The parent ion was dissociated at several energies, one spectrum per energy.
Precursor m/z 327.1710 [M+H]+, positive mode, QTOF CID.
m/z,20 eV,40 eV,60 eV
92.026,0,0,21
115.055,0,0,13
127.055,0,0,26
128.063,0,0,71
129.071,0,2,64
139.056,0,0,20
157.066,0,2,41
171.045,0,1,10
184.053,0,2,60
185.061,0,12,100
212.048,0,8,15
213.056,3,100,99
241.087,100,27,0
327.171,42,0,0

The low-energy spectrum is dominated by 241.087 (C15H13O3+), the high-energy spectrum by 185.061 (C12H9O2+).
{"formula": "C19H22N2O3", "smiles": "CCOc1ccccc1Oc1ccccc1C(=O)N1CCC(N)C1"}
